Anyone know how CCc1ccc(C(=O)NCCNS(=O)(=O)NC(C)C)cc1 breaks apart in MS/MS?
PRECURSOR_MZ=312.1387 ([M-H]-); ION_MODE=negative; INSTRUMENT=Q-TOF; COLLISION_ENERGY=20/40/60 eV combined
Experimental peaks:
80.965  12
191.119  15
253.066  100
